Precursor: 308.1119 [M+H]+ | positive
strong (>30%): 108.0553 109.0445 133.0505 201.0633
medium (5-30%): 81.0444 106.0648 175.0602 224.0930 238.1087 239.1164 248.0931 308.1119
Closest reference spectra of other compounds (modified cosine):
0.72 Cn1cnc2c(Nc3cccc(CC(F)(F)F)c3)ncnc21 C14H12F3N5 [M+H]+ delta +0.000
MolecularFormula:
C14H12F3N5
Precursor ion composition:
C14H13F3N5+
Substructure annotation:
aniline nitrogen; benzene ring; pyrazole; pyrimidine; trifluoromethyl
Translate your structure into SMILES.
Cn1ncc2c(Nc3cccc(CC(F)(F)F)c3)ncnc21
Instrument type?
Orbitrap ID-X
CE:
60% (normalized)
